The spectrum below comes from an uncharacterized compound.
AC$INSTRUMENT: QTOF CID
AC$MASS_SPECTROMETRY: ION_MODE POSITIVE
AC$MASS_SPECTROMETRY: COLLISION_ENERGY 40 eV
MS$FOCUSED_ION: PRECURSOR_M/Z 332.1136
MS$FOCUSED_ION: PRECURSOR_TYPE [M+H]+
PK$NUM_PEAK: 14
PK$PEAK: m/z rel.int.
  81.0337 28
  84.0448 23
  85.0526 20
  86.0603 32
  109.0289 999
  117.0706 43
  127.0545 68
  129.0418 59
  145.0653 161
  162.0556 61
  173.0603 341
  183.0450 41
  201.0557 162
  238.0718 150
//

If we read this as [M+H]+, the neutral should be 332.1136 - 1.0073 = 331.1063 Da.
Mass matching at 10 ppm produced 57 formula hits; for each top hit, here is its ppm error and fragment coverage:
C10H17N7O4S +0.2 ppm, 97%
C17H17NO6 +2.2 ppm, 97%
C11H18N5O5P +5.3 ppm, 97%
Fragment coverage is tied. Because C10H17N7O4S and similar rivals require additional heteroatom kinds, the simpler C17H17NO6 is chosen (+2.2 ppm; RDBE 10).
The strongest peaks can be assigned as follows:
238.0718 C11H12NO5+, loss of C6H6O
201.0557 C12H9O3+, loss of C5H9NO3
173.0603 C11H9O2+, loss of C6H9NO4
162.0556 C9H8NO2+, loss of C8H10O4
145.0653 C10H9O+, loss of C7H9NO5
127.0545 C10H7+, loss of C7H11NO6
109.0289 C6H5O2+, loss of C11H13NO4
Annotation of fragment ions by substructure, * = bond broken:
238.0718 *Cc1ccoc1C(=O)N1CCOC(C(=O)O)C1
201.0557 *C(=O)c1occc1COc1ccccc1
173.0603 *c1occc1COc1ccccc1
109.0289 *Cc1ccoc1C(*)=O
Answer: 4-[3-(phenoxymethyl)furan-2-carbonyl]morpholine-2-carboxylic acid; C17H17NO6; O(Cc1ccoc1C(=O)N1CCOC(C(=O)O)C1)c1ccccc1
